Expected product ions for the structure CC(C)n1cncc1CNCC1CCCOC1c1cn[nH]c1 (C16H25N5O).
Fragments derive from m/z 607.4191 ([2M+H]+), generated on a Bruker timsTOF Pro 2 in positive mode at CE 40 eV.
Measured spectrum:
TALL, > 30 %: m/z 304.2130 [C16H26N5O+]
MEDIUM, 5–30 %: m/z 123.0921 [C7H11N2+] / 152.1188 [C8H14N3+]
SHORT, ≤ 5 %: m/z 110.0722 [C5H8N3+]
